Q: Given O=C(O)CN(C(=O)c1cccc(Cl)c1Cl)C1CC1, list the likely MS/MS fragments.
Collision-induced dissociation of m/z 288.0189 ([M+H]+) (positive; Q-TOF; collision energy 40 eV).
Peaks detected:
74.016 25 C6H2+
108.984 85 C6H2Cl+
144.961 606 C6H3Cl2+
172.956 999 C7H3Cl2O+
